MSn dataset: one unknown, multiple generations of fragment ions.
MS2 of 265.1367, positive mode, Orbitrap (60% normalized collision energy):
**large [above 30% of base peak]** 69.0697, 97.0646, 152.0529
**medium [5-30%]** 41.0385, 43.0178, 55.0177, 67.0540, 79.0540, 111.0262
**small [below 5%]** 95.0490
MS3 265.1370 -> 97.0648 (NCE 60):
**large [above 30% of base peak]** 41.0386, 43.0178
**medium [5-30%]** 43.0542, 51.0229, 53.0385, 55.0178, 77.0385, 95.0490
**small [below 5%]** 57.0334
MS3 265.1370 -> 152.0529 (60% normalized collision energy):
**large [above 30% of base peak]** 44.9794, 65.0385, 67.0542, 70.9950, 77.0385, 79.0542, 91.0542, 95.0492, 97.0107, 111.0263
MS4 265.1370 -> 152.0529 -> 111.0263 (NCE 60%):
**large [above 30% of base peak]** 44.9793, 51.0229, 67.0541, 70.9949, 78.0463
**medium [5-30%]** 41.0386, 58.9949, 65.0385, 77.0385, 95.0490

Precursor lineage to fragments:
C14H21N2OS+ -(C8H12N2S)-> C6H9O+
C14H21N2OS+ -(C6H11NO)-> C8H10NS+ -(C2H3N)-> C6H7S+
Adduct: [M+H]+
Formula: C14H20N2OS
Smiles: CC1(C)CC1C(=O)NCc1nc2c(s1)CCCC2
Name: 2,2-dimethyl-N-[(4,5,6,7-tetrahydro-1,3-benzothiazol-2-yl)methyl]cyclopropane-1-carboxamide
